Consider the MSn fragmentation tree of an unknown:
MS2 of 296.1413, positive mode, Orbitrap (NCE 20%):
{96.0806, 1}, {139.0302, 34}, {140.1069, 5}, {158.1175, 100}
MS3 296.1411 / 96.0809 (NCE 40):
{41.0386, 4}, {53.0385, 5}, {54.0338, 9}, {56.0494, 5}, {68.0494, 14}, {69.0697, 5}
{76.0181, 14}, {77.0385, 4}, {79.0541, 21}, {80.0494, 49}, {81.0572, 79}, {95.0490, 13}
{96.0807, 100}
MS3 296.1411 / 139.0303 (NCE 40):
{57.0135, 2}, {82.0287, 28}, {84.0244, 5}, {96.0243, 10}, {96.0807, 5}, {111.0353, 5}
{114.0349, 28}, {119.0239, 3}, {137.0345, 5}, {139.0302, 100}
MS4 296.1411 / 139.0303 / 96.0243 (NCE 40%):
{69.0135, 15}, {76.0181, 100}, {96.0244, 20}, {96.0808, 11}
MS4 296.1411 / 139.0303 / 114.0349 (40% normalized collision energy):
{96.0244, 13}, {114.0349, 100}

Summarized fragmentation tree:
C14H19FN3O3+, minus C8H9FN2O3 gives C6H10N+
C14H19FN3O3+, minus C8H15NO2 gives C6H4FN2O+, minus CHNO gives C5H3FN+
Q: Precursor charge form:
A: [M+H]+
Q: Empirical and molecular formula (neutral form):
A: C14H18FN3O3
Q: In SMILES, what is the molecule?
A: C1CCN(C(=O)Nc2cncc(F)c2)CC1CCC(=O)O
